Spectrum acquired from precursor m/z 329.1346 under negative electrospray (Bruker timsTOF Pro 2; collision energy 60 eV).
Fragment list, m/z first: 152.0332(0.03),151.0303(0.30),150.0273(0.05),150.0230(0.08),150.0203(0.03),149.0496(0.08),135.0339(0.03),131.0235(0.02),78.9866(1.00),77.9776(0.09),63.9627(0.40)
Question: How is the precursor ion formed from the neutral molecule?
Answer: [M-H]-
Question: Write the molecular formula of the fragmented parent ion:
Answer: C15H22FN2O3S-
Question: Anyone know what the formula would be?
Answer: C15H23FN2O3S
Question: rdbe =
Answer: 5
Question: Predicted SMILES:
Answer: c1(NC(C)C)cc(F)ccc1NC(=O)CS(=O)(=O)C(C)(C)C
